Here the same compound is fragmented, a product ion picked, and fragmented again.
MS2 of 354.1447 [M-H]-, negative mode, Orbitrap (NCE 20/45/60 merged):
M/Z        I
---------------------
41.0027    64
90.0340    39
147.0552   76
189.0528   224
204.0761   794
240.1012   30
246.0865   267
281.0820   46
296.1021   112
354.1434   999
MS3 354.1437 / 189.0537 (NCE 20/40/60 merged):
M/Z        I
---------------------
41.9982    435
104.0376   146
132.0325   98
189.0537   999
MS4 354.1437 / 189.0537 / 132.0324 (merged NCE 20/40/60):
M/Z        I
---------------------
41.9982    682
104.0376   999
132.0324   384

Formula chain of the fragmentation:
C19H20N3O4-, minus C10H13O2 gives C9H7N3O2-, minus C2H3NO gives C7H4N2O-
{"formula": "C19H21N3O4", "smiles": "COc1ccc(C2=C(C(C)=O)C(C)Nc3c2c(=O)n(C)c(=O)n3C)cc1"}
